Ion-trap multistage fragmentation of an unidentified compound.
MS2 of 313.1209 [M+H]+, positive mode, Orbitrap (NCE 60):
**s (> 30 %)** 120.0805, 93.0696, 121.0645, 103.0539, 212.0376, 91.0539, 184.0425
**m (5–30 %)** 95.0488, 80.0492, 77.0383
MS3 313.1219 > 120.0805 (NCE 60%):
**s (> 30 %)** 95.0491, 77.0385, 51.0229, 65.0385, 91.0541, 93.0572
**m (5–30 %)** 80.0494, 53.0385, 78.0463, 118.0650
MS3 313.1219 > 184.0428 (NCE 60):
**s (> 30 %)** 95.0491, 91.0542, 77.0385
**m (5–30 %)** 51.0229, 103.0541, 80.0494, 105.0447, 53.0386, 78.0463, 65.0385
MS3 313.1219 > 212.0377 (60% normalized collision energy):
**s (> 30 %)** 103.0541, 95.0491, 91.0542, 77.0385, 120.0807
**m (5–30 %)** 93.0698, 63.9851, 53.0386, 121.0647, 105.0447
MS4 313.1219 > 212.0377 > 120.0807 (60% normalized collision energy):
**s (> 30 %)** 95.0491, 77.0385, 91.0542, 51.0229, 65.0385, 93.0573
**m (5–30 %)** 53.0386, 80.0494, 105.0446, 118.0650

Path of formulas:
C14H21N2O4S+ -(C6H11NO4S)-> C8H10N+
C14H21N2O4S+ -(C6H11NO2)-> C8H10NO2S+
C14H21N2O4S+ -(C5H11NO)-> C9H10NO3S+ -(CO3S)-> C8H10N+
{"formula": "C14H20N2O4S", "smiles": "Cc1cc(S(N)(=O)=O)cc(C(=O)NCC2CCCO2)c1C"}
